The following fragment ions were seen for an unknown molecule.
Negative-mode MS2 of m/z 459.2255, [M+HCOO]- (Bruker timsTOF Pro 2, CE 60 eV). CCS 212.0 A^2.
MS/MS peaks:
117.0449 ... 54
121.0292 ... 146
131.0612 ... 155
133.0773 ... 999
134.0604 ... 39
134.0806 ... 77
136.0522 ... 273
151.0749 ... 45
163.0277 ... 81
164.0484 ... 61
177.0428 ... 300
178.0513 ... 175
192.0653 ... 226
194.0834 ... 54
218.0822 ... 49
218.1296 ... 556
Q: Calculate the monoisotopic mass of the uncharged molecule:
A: 414.2267
Q: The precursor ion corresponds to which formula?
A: C23H31N4O6-
Q: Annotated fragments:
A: 218.1296 C12H16N3O-, 194.0834 C10H12NO3-, 192.0653 C10H10NO3-, 178.0513 C9H8NO3-, 136.0522 C6H6N3O-, 133.0773 C8H9N2-, 131.0612 C8H7N2-, 117.0449 C7H5N2-
Q: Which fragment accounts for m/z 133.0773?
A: C8H9N2-
Q: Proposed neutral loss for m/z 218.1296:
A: C11H15NO5
Q: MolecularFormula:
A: C22H30N4O4
Q: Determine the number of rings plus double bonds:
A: 10
Q: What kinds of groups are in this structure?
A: amide, methoxy, benzene ring, pyrazole
Q: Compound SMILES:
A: O(C)c1cc(C)c(C(=O)NCC2CCn3ncc(C(=O)NC(C)C)c3C2)cc1OC
